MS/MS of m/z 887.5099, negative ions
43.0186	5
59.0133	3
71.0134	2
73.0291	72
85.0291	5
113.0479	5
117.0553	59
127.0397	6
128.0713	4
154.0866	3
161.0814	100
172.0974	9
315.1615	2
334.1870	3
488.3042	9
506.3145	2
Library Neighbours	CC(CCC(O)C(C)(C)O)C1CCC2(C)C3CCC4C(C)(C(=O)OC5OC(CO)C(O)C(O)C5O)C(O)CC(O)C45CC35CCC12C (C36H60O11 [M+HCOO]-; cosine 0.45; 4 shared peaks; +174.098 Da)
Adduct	[M+HCOO]-
Neutral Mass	842.5140
Formula	C43H74N2O14
Precursor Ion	C44H75N2O16-
Diagnostic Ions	59.0133 = acetate or sugar cross-ring ion
Rdbe	8
Class	Carbohydrates and carbohydrate conjugates
Smiles	COC1C(O)CC(=O)OC(C)CC=CC=CC(OC2CCC(N(C)C)C(C)O2)C(C)CC(CC=O)C1OC1OC(C)C(OC2CC(C)(O)C(O)C(C)O2)C(N(C)C)C1O
Name	Spiramycin
Main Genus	Streptomyces
Instrument	Orbitrap ID-X, MSn scans merged into one pseudo-MS2
Collision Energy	NCE 15/20/40/60 merged
